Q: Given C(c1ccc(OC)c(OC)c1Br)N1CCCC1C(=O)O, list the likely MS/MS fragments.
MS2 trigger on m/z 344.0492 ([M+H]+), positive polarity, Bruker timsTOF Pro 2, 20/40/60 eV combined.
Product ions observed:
'77.0396' '2'
'105.0342' '4'
'107.0498' '9'
'135.0449' '9'
'168.9651' '2'
'184.9604' '6'
'185.9677' '3'
'213.9631' '2'
'228.9869' '100'
Ion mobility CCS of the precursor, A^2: 165.2
